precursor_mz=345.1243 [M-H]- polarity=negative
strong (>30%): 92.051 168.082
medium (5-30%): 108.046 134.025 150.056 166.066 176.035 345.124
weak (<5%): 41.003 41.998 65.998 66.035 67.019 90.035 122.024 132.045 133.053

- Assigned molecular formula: C21H18N2O3
- Which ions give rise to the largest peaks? 168.082 C12H10N-, 166.066 C12H8N-, 92.051 C6H6N-
- Functional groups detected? amide, carbamate, benzene ring
- Structure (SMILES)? CC(=O)Nc1cccc(OC(=O)N(c2ccccc2)c2ccccc2)c1
- Instrument: Orbitrap ID-X, MSn scans merged into one pseudo-MS2
- CE: merged NCE 20/40/45/60
